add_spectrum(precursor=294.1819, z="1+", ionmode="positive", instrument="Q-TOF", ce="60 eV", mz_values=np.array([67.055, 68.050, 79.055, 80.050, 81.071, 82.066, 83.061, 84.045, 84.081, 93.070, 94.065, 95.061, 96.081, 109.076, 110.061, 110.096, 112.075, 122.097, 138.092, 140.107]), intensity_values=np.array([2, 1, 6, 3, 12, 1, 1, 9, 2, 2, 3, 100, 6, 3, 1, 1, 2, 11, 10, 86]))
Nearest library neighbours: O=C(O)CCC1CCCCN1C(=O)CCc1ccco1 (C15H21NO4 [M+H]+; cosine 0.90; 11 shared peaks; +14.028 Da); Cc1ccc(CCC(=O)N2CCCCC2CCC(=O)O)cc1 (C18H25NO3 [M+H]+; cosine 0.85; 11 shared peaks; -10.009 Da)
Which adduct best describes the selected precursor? [M+H]+
Possible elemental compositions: C12H24FN3O4 (-1.6 ppm), C15H23N3O3 (+2.3 ppm), C10H24ClN7O (+5.2 ppm); 13 CHNOPSFCl formulas within 10 ppm
Write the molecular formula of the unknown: C15H23N3O3
Give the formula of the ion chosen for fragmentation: C15H24N3O3+
What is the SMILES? O=C(O)CCC1CCCCN1C(=O)CCc1cnn(C)c1
